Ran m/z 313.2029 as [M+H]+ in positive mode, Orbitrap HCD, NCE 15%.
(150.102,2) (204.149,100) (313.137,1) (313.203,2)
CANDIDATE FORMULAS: C18H24N4O (+2.0 ppm), C16H29N2O2P (-3.3 ppm), C18H32S2 (+3.5 ppm); 10 CHNOPSFCl formulas within 5 ppm
FORMULA: C18H24N4O
FRAGMENTS: 204.149 C12H18N3+
SMILES: CCc1cnc(N2CCCC(COc3ccnc(C)c3)C2)nc1
